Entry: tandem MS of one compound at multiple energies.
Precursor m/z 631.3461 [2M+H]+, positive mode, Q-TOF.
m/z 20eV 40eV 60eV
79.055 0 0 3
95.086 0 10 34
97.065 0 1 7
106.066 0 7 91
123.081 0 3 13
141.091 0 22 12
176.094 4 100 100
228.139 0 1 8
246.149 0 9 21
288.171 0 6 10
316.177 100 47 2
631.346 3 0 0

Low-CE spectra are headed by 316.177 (C16H22N5O2+); high-CE spectra are headed by 176.094 (C8H10N5+).
Fragment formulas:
316.177 C16H22N5O2+, 246.149 C15H20NO2+, 176.094 C8H10N5+, 141.091 C8H13O2+, 123.081 C8H11O+, 106.066 C7H8N+, 95.086 C7H11+
Molecular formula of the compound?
C16H21N5O2
Any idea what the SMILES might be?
O=C(CCC1CCOCC1)Nc1ccc(Cc2nnn[nH]2)cc1
